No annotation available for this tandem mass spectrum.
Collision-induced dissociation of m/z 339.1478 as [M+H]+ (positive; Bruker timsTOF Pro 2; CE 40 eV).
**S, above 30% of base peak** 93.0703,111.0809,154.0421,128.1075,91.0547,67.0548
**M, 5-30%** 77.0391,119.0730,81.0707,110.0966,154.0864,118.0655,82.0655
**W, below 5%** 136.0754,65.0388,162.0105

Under [M+H]+, neutral M equals 339.1478 - 1.0073 = 338.1405 Da.
A 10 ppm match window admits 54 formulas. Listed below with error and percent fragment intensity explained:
C17H23ClN2O3 +2.4 ppm, 100%
C16H23N2O4P +2.9 ppm, 100%
C13H16F2N8O -2.9 ppm, 100%
C18H18N4O3 +7.8 ppm, 100%
Both C17H23ClN2O3 and C18H18N4O3 account for the product ions equally. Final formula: C17H23ClN2O3 (+2.4 ppm, RDBE 7).
Product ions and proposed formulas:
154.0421 C8H9ClN+, loss of C9H15NO3
128.1075 C7H14NO+, loss of C10H10ClNO2
119.0730 C8H9N+, loss of C9H15ClNO3
111.0809 C7H11O+, loss of C10H13ClN2O2
93.0703 C7H9+, loss of C10H15ClN2O3
91.0547 C7H7+, loss of C10H17ClN2O3; benzyl/tropylium
81.0707 C6H9+, loss of C11H15ClN2O3
77.0391 C6H5+, loss of C11H19ClN2O3; phenyl
67.0548 C5H7+, loss of C12H17ClN2O3
Matched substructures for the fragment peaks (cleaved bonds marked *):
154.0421 *NCC(*)c1cccc(Cl)c1
128.1075 *N1C2CCC1C(CO)C2
111.0809 *C1CCC(*)C(CO)C1
77.0391 *c1cccc(*)c1
Confirmed: c1c(Cl)cccc1C(CNC(=O)N1C2CCC1C(CO)C2)OC (C17H23ClN2O3).
